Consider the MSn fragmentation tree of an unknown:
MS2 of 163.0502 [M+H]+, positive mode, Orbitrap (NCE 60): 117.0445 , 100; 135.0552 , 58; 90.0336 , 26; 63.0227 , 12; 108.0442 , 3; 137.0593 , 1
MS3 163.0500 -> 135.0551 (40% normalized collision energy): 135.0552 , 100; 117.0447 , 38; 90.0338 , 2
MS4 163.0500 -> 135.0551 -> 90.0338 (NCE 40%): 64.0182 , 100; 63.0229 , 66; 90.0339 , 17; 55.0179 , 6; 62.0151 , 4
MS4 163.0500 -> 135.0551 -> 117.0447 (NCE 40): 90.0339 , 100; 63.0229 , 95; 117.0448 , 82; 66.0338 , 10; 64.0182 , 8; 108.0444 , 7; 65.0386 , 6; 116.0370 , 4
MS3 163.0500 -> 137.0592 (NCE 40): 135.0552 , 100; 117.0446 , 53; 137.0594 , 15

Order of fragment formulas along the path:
C8H7N2O2+ -(CO)-> C7H7N2O+ -(CH3NO)-> C6H4N+
C8H7N2O2+ -(CO)-> C7H7N2O+ -(H2O)-> C7H5N2+
{"formula": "C8H6N2O2", "smiles": "O=C(O)c1ccc2[nH]ccc2n1", "name": "1H-pyrrolo[3,2-b]pyridine-5-carboxylic acid"}
